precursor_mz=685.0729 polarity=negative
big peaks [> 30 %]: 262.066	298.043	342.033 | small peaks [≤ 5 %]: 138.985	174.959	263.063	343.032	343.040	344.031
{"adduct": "[2M-H]-", "formula": "C13H14ClN3O4S", "fragments": "262.066 C12H12N3O2S-", "smiles": "Cc1nn(C)c(C)c1NS(=O)(=O)c1ccc(Cl)c(C(=O)O)c1", "instrument": "Bruker timsTOF Pro 2", "collision_energy": "stepped 20/40/60 eV", "ccs": "238.4"}
